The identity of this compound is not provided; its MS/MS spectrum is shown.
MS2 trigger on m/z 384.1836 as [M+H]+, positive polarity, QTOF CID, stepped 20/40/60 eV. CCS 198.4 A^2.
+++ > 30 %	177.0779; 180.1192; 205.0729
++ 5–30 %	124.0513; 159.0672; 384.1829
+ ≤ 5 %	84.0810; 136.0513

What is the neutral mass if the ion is [M+H]+? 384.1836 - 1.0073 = 383.1763 Da.
Exam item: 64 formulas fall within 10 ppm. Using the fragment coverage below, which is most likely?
C19H29NO5S -0.8 ppm, 100%
C20H22FN5O2 +1.5 ppm, 100%
C17H23F2N5O3 -1.5 ppm, 100%
C17H26ClF4N3 +3.1 ppm, 100%
C15H23ClFN9 +3.7 ppm, 100%
C20H22FN5O2 and C19H29NO5S explain the fragments about equally well. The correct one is C20H22FN5O2 (+1.5 ppm, RDBE 12).
Given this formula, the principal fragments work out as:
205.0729 C9H9N4O2+, loss of C11H14FN
180.1192 C11H15FN+, loss of C9H8N4O2
Cleavage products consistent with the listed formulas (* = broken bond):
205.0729 *C(=O)CCc1nc2c(cnn2C)c(=O)[nH]1
180.1192 *N1CCC(c2ccc(F)cc2)CC1
The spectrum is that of 6-{3-[4-(4-fluorophenyl)piperidin-1-yl]-3-oxopropyl}-1-methyl-1H,4H,5H-pyrazolo[3,4-d]pyrimidin-4-one, C20H22FN5O2, SMILES Cn1ncc2c(=O)[nH]c(CCC(=O)N3CCC(c4ccc(F)cc4)CC3)nc21.
